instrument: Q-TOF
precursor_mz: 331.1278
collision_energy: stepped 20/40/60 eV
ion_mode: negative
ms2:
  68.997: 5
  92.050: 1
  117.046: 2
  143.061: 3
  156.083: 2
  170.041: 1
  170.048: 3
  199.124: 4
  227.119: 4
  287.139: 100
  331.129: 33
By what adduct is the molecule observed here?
[M-H]-
Molecule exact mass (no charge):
332.1348
Q: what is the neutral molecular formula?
C15H19F3N2O3
For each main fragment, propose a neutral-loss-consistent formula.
287.139 C14H18F3N2O-; 199.124 C13H15N2-; 68.997 CF3-
Elucidated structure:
Cc1ncc(C(=O)O)cc1C(=O)NC(CC(C)(C)C)C(F)(F)F
